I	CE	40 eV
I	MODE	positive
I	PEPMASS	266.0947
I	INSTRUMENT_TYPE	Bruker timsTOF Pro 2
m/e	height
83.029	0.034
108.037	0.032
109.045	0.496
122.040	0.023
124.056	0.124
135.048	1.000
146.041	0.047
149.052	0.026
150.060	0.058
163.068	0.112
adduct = [M+H]+
neutral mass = 265.0863
fragments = 163.068 C9H8FN2+, 150.060 C8H7FN2+, 109.045 C7H6F+, 108.037 C7H5F+
diagnostic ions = 109.045 = fluorobenzyl
formula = C12H12FN3O3
smiles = CNC(=O)Cn1c(Cc2ccc(F)cc2)noc1=O
